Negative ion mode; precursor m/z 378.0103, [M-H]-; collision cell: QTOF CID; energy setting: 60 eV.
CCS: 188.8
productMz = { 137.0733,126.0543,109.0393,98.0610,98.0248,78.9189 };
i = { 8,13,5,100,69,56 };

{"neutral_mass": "379.0168", "formula": "C15H14BrN3O4", "fragments": "98.0610 C5H8NO-; 98.0248 C4H4NO2-; 78.9189 Br-", "groups": "carboxylic acid, amide, benzene ring, aryl bromide", "smiles": "O=C(O)C1(C(=O)NCc2nc(-c3cccc(Br)c3)no2)CCC1"}
